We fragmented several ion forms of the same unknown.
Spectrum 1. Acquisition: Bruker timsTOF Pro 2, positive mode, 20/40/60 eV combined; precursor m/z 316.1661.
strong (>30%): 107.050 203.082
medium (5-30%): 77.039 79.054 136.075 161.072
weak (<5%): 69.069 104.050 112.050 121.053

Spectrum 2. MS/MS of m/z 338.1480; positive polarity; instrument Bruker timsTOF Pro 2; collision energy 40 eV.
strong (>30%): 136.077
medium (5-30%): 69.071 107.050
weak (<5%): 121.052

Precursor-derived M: 315.1588 from 316.1661 as [M+H]+; 315.1588 from 338.1480 as [M+Na]+.
FORMULA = C17H21N3O3
FRAGMENTS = from the [M+Na]+ precursor, 136.077 C8H10NO+; 107.050 C7H7O+; 69.071 C5H9+
SMILES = COc1ccccc1C(NC(=O)C1CCCC1)c1noc(C)n1
